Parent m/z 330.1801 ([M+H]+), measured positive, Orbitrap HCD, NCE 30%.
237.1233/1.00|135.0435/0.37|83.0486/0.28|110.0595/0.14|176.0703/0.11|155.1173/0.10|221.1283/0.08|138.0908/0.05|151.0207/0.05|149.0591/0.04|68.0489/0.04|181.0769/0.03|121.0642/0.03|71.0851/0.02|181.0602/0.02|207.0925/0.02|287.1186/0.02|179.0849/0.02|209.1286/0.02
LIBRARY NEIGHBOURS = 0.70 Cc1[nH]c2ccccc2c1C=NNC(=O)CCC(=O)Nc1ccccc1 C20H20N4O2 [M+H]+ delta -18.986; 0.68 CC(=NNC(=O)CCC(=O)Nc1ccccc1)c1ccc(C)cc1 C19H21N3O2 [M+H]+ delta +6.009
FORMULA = C18H23N3O3
PRECURSOR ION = C18H24N3O3+
SMILES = CC1(C)CC(=O)CC(=NNC(=O)CCC(=O)Nc2ccccc2)C1
